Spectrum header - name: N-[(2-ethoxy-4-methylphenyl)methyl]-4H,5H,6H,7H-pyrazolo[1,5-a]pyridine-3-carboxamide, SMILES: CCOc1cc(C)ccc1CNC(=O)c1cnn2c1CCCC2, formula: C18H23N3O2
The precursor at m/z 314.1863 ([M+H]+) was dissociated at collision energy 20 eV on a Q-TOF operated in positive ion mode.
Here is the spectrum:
149.0966	999	C10H13O+
149.0712	381	C8H9N2O+
105.0703	53	C8H9+
121.1018	39	C9H13+
314.1865	32	C18H24N3O2+
CCS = 178.7
